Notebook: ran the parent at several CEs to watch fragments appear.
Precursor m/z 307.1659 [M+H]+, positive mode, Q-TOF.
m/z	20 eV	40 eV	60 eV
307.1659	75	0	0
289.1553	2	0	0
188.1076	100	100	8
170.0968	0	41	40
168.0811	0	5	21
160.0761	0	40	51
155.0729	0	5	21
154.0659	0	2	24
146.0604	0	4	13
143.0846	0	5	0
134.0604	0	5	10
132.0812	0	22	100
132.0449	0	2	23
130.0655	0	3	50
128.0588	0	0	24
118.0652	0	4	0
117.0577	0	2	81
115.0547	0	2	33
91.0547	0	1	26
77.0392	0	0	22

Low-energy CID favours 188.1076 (C12H14NO+), whereas high-energy CID favours 132.0812 (C9H10N+).
- What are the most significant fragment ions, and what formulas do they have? 188.1076 C12H14NO+; 170.0968 C12H12N+; 168.0811 C12H10N+; 160.0761 C10H10NO+; 155.0729 C11H9N+; 154.0659 C11H8N+; 146.0604 C9H8NO+; 132.0812 C9H10N+
- Formula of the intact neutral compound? C16H22N2O4
- SMILES: CC(O)(CNC(=O)c1ccccc1N1CCCCC1)C(=O)O
